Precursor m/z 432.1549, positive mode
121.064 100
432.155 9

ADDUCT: [M+H]+
CANDIDATE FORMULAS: C24H21N3O5 (-1.2 ppm), C16H28ClF2N3O4S (+4.4 ppm), C22H26NO6P (-5.0 ppm); 93 CHNOPSFCl formulas within 5 ppm
FORMULA: C24H21N3O5
DIAGNOSTIC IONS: 121.064 = methoxybenzyl
SMILES: c12cccnc1c(=O)n(Cc1ccc(OC)cc1)c(=O)n2Cc1ccc(C(=O)OC)cc1
INSTRUMENT: Orbitrap ID-X
COLLISION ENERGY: 15% (normalized)
